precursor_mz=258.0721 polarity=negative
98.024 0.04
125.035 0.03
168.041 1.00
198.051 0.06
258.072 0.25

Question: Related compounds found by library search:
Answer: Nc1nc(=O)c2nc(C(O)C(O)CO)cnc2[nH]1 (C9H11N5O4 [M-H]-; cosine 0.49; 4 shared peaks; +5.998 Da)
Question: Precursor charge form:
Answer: [M-H]-
Question: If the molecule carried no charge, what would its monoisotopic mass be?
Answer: 259.0804
Question: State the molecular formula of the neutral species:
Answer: C9H13N3O6
Question: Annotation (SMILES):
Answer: NC(=O)c1n[nH]c(C2OC(CO)C(O)C2O)c1O
Question: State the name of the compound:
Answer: Pyrazofurin
Question: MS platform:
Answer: Orbitrap ID-X
Question: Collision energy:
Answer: 20% (normalized)
